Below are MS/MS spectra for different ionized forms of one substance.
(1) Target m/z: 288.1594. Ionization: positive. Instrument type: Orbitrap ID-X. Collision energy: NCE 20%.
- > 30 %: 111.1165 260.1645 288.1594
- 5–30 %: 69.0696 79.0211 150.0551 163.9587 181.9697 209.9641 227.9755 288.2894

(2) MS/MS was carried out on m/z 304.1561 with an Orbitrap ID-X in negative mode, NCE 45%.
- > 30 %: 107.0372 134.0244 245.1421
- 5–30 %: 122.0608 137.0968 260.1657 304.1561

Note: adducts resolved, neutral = 305.1627 from 288.1594 as [M+H-H2O]+, 305.1634 from 304.1561 as [M-H]-.
FORMULA: C17H23NO4
FRAGMENTS: from the [M-H]- precursor, 260.1657 C16H22NO2-; 245.1421 C15H19NO2-; 134.0244 C7H4NO2-; 122.0608 C7H8NO-; 107.0372 C6H5NO-
SMILES: C(=O)(O)C1(C)CCC(C(=O)Nc2ccc(OC)cc2)C1(C)C
NAME: 3-[(4-Methoxyanilino)carbonyl]-1,2,2-trimethylcyclopentanecarboxylic acid
